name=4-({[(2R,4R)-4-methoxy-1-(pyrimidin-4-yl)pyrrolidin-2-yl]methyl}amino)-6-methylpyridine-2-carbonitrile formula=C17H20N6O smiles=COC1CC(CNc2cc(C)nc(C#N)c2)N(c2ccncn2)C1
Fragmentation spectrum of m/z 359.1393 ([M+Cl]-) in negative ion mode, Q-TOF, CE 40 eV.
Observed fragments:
Peak m/z & norm. int. & Ion \\
132.0569 & 1.00 & C7H6N3- \\
158.0732 & 0.14 & C9H8N3- \\
291.1412 & 0.09 &  \\
151.0054 & 0.08 &  \\
Ion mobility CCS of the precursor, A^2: 266.9
